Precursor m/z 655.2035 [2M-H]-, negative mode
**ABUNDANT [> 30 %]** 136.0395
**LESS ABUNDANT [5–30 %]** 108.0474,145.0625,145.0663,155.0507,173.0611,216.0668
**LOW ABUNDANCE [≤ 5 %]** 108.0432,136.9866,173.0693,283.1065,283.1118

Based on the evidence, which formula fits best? C17H16N2O5. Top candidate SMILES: c1(C(=O)NC(C(=O)O)c2ccc3c(c2)CCO3)cc(C2CC2)no1. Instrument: Bruker timsTOF Pro 2. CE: 60 eV. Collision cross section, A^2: 253.3.
